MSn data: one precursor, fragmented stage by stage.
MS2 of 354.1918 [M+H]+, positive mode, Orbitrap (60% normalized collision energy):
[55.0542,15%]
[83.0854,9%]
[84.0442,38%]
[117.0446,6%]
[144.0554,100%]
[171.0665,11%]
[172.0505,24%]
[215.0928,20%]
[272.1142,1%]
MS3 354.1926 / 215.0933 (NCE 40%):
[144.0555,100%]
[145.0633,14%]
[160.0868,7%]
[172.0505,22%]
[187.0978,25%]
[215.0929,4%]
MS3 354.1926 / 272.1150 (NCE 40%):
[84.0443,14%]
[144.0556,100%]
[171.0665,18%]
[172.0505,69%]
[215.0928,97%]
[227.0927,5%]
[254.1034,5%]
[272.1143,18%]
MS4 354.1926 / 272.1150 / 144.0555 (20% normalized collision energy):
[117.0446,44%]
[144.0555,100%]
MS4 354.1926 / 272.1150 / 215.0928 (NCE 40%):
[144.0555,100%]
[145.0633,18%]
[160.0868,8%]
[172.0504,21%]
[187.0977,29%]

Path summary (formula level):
C19H24N5O2+, minus C8H13NO gives C11H11N4O+
C19H24N5O2+, minus C6H10 gives C13H14N5O2+, minus C5H8N2O2 gives C8H6N3+
C19H24N5O2+, minus C6H10 gives C13H14N5O2+, minus C2H3NO gives C11H11N4O+
{"formula": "C19H23N5O2", "smiles": "O=C(NC1CCN(C2CCCCC2)C1=O)c1ccnc(-c2ncc[nH]2)c1"}
